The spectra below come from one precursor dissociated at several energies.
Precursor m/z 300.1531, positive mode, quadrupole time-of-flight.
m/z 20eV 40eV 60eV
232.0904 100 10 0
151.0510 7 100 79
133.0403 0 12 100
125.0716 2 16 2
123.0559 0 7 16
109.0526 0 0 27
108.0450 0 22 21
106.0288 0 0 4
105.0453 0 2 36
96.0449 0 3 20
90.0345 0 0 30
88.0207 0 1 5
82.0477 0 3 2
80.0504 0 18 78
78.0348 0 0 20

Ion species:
[M+H]+
Annotate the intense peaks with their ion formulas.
232.0904 C9H12F2N3O2+, 151.0510 C7H7N2O2+, 109.0526 C6H7NO+, 105.0453 C6H5N2+, 96.0449 C5H6NO+, 90.0345 C3H5FNO+
Assigned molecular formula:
C14H19F2N3O2
What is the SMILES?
O=C(NCc1ccnc(OC2CCCC2)c1)NCC(F)F
